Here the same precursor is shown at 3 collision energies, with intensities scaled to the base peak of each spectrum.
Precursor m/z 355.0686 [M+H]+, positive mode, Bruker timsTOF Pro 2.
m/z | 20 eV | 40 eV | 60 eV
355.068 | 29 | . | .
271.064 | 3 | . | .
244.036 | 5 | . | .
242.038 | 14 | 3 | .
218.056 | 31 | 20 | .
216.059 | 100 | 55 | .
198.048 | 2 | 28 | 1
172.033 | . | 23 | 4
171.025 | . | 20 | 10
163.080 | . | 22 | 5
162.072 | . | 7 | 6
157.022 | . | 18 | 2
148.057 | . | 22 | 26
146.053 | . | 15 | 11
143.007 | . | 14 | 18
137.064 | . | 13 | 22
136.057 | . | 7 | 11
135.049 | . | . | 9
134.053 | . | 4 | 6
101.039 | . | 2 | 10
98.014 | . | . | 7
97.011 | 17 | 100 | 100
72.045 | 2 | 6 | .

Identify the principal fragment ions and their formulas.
242.038 C11H10ClFNO2+; 216.059 C10H12ClFNO+; 198.048 C10H10ClFN+; 172.033 C8H8ClFN+; 148.057 C9H7FN+; 146.053 C10H7F+; 136.057 C8H7FN+
Formula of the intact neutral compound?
C16H16ClFN2O2S
Write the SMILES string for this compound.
O=C(NCc1ccsc1)N1CCOC(c2ccc(F)c(Cl)c2)C1
